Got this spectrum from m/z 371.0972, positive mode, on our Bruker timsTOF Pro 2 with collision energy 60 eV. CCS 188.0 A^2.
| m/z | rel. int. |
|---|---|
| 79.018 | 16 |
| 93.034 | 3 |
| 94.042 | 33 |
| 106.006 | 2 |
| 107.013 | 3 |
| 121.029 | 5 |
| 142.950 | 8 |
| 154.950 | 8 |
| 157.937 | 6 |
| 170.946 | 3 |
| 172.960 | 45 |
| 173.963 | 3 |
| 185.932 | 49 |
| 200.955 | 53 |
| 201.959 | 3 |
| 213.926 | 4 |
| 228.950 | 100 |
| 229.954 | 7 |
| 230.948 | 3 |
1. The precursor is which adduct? [M+H]+
2. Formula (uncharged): C16H23BrN2O3
3. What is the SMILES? CCCOc1c(Br)cc(C(=O)N2CCCC(N)C2)cc1OC
